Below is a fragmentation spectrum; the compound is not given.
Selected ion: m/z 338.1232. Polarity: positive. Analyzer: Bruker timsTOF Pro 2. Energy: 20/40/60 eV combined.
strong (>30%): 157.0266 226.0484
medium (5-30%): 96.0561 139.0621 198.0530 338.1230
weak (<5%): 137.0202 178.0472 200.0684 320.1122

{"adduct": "[M+H]+", "formula": "C15H14F3N5O", "name": "1-methyl-N-[(5-methyl-1H-1,2,4-triazol-3-yl)methyl]-5-(trifluoromethyl)-1H-indole-2-carboxamide", "smiles": "Cc1nc(CNC(=O)c2cc3cc(C(F)(F)F)ccc3n2C)n[nH]1"}
